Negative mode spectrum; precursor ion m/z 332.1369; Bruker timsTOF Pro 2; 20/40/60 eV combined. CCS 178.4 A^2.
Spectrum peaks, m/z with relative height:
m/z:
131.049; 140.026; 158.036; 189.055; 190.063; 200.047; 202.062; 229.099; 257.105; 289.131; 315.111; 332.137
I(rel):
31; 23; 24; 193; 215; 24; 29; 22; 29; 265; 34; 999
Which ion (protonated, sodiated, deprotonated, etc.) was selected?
[M-H]-
What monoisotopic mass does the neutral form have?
333.1437
Possible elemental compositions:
C15H19N5O4 (+1.4 ppm), C8H16F5N9 (-2.1 ppm), C16H20FN5S (+5.5 ppm); 43 CHNOPSFCl formulas within 10 ppm
Based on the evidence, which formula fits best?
C15H19N5O4
Assigned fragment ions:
315.111 C15H15N4O4-; 289.131 C14H17N4O3-; 190.063 C9H8N3O2-
Can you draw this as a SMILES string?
CCCC(NC(N)=O)C(=O)Nc1ccc2[nH]nc(C(=O)OC)c2c1
